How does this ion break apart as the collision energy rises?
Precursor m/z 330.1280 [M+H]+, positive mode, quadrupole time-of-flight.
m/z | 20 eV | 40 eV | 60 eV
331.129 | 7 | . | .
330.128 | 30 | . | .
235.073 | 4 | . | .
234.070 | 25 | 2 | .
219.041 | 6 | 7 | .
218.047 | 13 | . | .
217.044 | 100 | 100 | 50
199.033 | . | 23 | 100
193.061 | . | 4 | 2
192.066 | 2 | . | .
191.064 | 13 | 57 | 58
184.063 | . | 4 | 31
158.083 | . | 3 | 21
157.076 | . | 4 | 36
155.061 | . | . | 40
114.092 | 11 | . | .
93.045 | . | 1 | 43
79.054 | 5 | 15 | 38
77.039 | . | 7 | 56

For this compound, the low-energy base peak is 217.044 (C11H9N2OS+) and the high-energy base peak is 199.033 (C11H7N2S+).
Fragmentation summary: 234.070 C11H12N3OS+, 217.044 C11H9N2OS+, 199.033 C11H7N2S+, 191.064 C10H11N2S+, 184.063 C11H8N2O+, 114.092 C6H12NO+, 93.045 C5H5N2+, 79.054 C6H7+
Top-ranked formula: C17H19N3O2S
Compound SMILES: Cc1cc(-c2ncccc2NC(=O)NC2C=CC(CO)C2)cs1
